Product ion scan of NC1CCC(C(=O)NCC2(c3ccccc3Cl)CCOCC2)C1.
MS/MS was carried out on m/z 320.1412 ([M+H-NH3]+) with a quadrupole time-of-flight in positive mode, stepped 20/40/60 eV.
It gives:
67.054 16
112.075 7
125.015 35
128.062 7
129.070 5
163.031 7
165.046 6
191.062 5
226.100 13
250.155 5
320.142 100
